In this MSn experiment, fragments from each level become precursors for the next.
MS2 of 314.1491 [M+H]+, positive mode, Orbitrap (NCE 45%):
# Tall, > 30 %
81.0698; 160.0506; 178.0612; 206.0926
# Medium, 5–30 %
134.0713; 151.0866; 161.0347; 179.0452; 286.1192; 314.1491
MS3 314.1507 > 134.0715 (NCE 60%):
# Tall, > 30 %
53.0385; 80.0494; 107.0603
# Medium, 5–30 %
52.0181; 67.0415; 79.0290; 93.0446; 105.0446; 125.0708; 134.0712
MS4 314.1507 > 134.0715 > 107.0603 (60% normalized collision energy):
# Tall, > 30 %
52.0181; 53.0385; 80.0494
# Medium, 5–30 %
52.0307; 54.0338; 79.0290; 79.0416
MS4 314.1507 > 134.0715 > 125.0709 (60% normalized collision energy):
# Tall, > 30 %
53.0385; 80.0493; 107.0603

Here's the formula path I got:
C17H20N3O3+ -(C10H12O3)-> C7H8N3+ -(CHN)-> C6H7N2+
FORMULA: C17H19N3O3
SMILES: CCOC(=O)c1cnn2ccc(NC(=O)C3CC=CCC3)cc12
